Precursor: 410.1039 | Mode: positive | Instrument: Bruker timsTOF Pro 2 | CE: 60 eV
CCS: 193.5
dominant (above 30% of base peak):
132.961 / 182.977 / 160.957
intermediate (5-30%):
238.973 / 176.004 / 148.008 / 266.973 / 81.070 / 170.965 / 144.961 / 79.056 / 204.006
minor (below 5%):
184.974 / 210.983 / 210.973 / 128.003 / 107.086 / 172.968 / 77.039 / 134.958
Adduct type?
[M+H]+
Which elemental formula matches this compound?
C19H21Cl2N3O3
Annotated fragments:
266.973 C11H5Cl2N2O2+; 160.957 C6H3Cl2O+; 144.961 C6H3Cl2+; 132.961 C5H3Cl2+; 81.070 C6H9+
Output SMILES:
CC1(CCCO)CCCN1C(=O)c1ccc(Oc2cccc(Cl)c2Cl)nn1
